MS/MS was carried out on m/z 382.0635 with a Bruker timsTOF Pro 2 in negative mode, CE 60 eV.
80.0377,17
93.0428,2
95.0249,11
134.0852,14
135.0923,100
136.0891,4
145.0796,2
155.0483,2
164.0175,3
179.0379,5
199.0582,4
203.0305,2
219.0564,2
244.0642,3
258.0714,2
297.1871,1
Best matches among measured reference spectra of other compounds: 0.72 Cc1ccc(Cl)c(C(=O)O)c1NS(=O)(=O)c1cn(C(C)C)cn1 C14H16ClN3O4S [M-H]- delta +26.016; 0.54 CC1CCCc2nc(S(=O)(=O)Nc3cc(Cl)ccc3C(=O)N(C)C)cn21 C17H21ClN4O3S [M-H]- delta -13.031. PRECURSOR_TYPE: [M-H]-. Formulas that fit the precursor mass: C16H18ClN3O4S (+0.3 ppm), C23H14NO3P (-0.9 ppm), C20H18NO3PS (-9.7 ppm), C13H19ClF5NO2S (-9.8 ppm); 170 CHNOPSFCl formulas within 10 ppm. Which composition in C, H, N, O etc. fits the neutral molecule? C16H18ClN3O4S. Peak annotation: 135.0923 C8H11N2-; 134.0852 C8H10N2-; 80.0377 C4H4N2-. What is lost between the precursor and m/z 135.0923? C8H6ClNO4S. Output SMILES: CC1CCCc2nc(S(=O)(=O)N(C)c3cc(Cl)ccc3C(=O)O)cn21.
